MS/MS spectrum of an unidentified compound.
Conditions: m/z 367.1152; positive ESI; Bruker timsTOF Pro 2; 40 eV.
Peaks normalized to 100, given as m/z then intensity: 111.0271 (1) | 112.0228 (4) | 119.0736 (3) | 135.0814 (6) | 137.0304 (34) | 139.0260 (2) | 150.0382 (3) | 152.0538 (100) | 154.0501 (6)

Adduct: [M+H]+
Formula: C17H22N2O3S2
Smiles: COc1cc(C)c(S(=O)(=O)NC2(c3nc(C)cs3)CCC2)cc1C
